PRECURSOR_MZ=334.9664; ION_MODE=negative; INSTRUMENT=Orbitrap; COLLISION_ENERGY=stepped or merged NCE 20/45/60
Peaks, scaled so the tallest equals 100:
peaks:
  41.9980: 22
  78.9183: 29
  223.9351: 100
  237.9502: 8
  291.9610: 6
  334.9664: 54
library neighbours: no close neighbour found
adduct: [M-H]-
neutral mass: 335.9746
formula: C13H9BrN2O4
fragments: 291.9610 C12H7BrNO3-; 237.9502 C9H5BrNO2-; 223.9351 C8H3BrNO2-; 78.9183 Br-; 41.9980 CNO-
rdbe: 10
groups: imide; benzene ring; aryl bromide
smiles: O=C1CCC(N2C(=O)c3ccc(Br)cc3C2=O)C(=O)N1
